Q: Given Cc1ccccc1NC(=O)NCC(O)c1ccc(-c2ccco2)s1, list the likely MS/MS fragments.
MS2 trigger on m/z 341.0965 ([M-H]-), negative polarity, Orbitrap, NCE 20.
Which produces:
* 41.998, 17
* 84.008, 61
* 106.066, 3
* 149.006, 12
* 206.027, 40
* 234.022, 100
